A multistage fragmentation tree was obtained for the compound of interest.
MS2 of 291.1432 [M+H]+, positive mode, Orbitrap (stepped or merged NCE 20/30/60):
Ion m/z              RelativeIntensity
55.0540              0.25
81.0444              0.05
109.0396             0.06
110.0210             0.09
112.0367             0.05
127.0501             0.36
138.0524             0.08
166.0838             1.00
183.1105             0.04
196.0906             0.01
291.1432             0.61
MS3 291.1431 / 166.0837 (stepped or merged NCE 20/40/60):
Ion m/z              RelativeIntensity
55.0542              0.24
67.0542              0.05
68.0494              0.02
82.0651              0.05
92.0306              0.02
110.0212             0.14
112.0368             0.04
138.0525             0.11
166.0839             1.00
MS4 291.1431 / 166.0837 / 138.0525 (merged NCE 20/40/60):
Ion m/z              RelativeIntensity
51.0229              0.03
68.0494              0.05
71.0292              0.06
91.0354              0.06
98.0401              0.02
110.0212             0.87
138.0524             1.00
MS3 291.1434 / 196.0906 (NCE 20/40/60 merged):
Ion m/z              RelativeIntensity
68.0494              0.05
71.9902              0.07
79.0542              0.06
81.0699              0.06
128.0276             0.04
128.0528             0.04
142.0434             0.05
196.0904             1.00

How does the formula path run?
C12H18F3N4O+, minus C5H7N3O gives C7H11F3N+, minus C2H4 gives C5H7F3N+
Q: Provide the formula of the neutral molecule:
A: C12H17F3N4O
Q: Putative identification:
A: 2-methyl-N-[1-(2,2,2-trifluoroethyl)piperidin-4-yl]-1H-imidazole-4-carboxamide
Q: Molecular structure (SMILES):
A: Cc1ncc(C(=O)NC2CCN(CC(F)(F)F)CC2)[nH]1
